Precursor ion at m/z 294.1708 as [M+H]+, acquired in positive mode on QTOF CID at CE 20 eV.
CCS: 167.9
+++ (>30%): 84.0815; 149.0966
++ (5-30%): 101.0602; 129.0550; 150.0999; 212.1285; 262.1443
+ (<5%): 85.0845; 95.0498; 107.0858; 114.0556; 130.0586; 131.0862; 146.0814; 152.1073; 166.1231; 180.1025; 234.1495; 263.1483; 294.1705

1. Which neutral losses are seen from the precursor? CH4O (methanol) to 262.1443
2. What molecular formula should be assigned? C16H23NO4
3. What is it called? methyl 5-[2-(5-methylfuran-2-yl)piperidin-1-yl]-5-oxopentanoate
4. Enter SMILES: COC(=O)CCCC(=O)N1CCCCC1c1ccc(C)o1
